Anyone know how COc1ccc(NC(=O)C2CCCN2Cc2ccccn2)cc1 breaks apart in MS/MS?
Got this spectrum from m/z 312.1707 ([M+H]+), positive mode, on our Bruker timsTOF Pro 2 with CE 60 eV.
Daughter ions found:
Dominant (> 30 %): 92.050, 93.057 | Intermediate (5–30 %): 65.039, 68.050, 69.057, 106.066, 144.081, 161.108
